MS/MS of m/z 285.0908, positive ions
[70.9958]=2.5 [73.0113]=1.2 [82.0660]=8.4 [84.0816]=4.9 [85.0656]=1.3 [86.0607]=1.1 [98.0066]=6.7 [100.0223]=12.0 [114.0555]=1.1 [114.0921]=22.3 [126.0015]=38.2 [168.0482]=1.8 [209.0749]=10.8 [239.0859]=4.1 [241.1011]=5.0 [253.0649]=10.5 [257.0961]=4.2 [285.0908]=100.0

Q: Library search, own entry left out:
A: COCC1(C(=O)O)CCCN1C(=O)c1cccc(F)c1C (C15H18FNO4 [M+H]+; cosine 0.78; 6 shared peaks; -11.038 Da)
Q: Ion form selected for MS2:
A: [M+H]+
Q: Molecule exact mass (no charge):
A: 284.0831
Q: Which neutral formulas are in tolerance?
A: C11H14FN4O2P (-1.1 ppm), C12H16N2O4S (+1.6 ppm), C14H17ClO4 (+7.0 ppm); 42 CHNOPSFCl formulas within 10 ppm
Q: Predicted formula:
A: C12H16N2O4S
Q: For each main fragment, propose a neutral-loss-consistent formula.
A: 253.0649 C11H13N2O3S+, 241.1011 C11H17N2O2S+, 209.0749 C10H13N2OS+, 126.0015 C5H4NOS+, 114.0921 C6H12NO+, 100.0223 C4H6NS+, 98.0066 C4H4NS+, 82.0660 C5H8N+
Q: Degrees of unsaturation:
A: 6
Q: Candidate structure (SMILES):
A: COCC1(C(=O)O)CCCN1C(=O)c1scnc1C
Q: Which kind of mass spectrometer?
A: Bruker timsTOF Pro 2
Q: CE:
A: 20/40/60 eV combined
Q: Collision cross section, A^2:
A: 160.6
